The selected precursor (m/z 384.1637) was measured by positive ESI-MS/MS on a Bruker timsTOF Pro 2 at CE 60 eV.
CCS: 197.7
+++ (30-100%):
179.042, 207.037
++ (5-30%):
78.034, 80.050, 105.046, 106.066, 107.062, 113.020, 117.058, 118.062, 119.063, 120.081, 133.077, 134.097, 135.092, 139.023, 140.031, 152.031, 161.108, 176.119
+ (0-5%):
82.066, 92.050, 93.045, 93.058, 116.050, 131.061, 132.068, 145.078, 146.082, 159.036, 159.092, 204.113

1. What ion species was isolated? [M+H]+
2. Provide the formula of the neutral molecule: C20H19F2N5O
3. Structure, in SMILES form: c1cn(-c2c(F)cccc2F)nc1C(=O)Nc1ccc(N2CCCCC2)cn1
